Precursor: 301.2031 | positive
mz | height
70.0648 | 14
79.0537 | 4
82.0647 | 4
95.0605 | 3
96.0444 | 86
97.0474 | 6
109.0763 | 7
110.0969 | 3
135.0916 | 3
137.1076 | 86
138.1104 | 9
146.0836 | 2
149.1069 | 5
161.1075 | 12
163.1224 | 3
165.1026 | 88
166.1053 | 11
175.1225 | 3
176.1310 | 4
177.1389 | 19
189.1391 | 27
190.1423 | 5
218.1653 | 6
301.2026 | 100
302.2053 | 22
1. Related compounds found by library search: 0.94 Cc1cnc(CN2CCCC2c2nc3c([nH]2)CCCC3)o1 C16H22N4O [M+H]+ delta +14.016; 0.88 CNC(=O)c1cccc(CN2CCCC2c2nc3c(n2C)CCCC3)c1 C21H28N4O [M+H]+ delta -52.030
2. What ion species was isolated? [M+H]+
3. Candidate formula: C17H24N4O
4. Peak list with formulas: 189.1391 C12H17N2+; 177.1389 C11H17N2+; 165.1026 C9H13N2O+; 161.1075 C10H13N2+; 137.1076 C8H13N2+; 109.0763 C6H9N2+; 96.0444 C5H6NO+; 70.0648 C4H8N+
5. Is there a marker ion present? 70.0648 = pyrrolinium (proline/pyrrolidine immonium)
6. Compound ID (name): 1-methyl-2-{1-[(5-methyl-1,3-oxazol-2-yl)methyl]pyrrolidin-2-yl}-4,5,6,7-tetrahydro-1H-1,3-benzodiazole
7. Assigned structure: Cc1cnc(CN2CCCC2c2nc3c(n2C)CCCC3)o1
8. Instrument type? Bruker timsTOF Pro 2
9. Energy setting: stepped 20/40/60 eV
10. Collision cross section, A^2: 172.7
